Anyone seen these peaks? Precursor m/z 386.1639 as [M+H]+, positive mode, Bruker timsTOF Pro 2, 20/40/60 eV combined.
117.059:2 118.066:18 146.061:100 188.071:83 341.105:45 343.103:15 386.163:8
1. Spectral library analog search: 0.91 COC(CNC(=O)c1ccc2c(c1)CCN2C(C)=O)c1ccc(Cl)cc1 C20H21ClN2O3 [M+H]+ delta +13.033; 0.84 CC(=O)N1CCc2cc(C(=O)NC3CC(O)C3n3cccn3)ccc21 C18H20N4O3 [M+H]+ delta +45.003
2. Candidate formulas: C21H24ClN3O2 (+2.4 ppm), C14H21ClFN9O (+6.4 ppm), C11H19F4N9O2 (-8.2 ppm); 84 CHNOPSFCl formulas within 10 ppm
3. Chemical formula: C21H24ClN3O2
4. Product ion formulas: 341.105 C19H18ClN2O2+, 188.071 C11H10NO2+, 146.061 C9H8NO+, 118.066 C8H8N+
5. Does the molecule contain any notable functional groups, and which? amide; tertiary amine; benzene ring; aryl chloride
6. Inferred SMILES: CC(=O)N1CCc2cc(C(=O)NCC(c3ccccc3Cl)N(C)C)ccc21
